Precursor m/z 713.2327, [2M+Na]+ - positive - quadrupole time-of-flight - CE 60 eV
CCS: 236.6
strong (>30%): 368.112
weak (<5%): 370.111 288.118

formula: C16H21F2NO3S
